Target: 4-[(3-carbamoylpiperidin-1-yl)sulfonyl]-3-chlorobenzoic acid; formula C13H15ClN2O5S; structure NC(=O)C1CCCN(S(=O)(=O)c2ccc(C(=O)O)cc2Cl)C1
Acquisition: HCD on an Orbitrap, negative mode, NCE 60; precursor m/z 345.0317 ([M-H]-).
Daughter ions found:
m/z,Int.
174.962,100
41.998,96
189.973,44
98.061,32
126.011,28
63.962,22
111.000,19
92.051,15
64.970,14
